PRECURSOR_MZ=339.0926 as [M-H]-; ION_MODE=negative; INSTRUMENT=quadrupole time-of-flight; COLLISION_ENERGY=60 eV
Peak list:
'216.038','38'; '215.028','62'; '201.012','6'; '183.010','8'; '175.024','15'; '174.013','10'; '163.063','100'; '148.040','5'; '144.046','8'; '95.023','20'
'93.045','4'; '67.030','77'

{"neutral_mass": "340.0994", "fragments": "216.038 C11H8N2OS-; 215.028 C11H7N2OS-; 93.045 C5H5N2-; 67.030 C3H3N2-", "formula": "C17H16N4O2S", "smiles": "O1CCc2cc(-c3csc(NC(=O)C(C)n4ccnc4)n3)ccc21"}
